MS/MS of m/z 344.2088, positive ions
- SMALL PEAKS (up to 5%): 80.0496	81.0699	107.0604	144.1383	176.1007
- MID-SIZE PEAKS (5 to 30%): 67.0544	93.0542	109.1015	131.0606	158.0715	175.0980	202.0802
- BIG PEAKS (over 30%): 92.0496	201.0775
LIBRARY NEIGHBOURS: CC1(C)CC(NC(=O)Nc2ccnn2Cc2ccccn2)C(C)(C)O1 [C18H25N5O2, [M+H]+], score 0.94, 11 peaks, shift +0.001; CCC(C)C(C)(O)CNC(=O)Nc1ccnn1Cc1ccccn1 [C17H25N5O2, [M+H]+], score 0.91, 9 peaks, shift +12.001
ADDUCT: [M+H]+
FORMULA: C18H25N5O2
FRAGMENTS: 201.0775 C10H9N4O+, 175.0980 C9H11N4+, 158.0715 C9H8N3+, 109.1015 C8H13+, 92.0496 C6H6N+
SMILES: O=C(NCC1(CCO)CCCC1)Nc1ccn(Cc2ccccn2)n1
NAME: 3-{[1-(2-hydroxyethyl)cyclopentyl]methyl}-1-{1-[(pyridin-2-yl)methyl]-1H-pyrazol-3-yl}urea
INSTRUMENT: Bruker timsTOF Pro 2
COLLISION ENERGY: 40 eV
CCS: 186.0
